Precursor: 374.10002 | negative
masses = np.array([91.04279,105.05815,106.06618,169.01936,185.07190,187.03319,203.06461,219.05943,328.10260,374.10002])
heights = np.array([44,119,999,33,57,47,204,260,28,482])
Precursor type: [M-H]-
Candidate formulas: C17H23ClFNO3S (+0.5 ppm), C18H21N3O2S2 (-0.6 ppm), C17H21Cl2F2N3 (-2.0 ppm), C14H21ClF3NO5 (+3.4 ppm), C11H18N7O6P (+4.5 ppm); 55 CHNOPSFCl formulas within 5 ppm
Formula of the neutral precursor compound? C18H21N3O2S2
Structure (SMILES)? Cc1cccc(NS(=O)(=O)c2c(C)sc(C)c2-c2n[nH]c(C)c2C)c1
Molecule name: 4-(3,4-DIMETHYL-1H-PYRAZOL-5-YL)-2,5-DIMETHYL-N-(3-METHYLPHENYL)THIOPHENE-3-SULFONAMIDE
MS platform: Orbitrap ID-X, MSn scans merged into one pseudo-MS2
CE: merged NCE 20/40/45/60
